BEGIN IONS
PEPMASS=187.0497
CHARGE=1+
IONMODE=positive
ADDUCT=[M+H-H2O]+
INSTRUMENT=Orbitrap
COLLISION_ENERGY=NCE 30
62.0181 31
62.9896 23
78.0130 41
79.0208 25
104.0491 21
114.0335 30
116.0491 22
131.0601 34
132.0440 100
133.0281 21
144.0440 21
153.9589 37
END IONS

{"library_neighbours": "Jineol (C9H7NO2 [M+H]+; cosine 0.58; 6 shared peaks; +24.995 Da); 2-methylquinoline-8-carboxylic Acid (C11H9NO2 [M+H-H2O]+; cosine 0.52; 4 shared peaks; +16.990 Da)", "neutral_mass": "204.0535", "formula": "C10H8N2O3", "precursor_ion": "C10H7N2O2+", "fragments": "144.0440 C9H6NO+, 132.0440 C8H6NO+, 131.0601 C8H7N2+, 116.0491 C8H6N+, 114.0335 C8H4N+, 104.0491 C7H6N+", "groups": "carboxylic acid, lactam, benzene ring", "smiles": "O=C(O)C1=NNC(=O)C1c1ccccc1"}
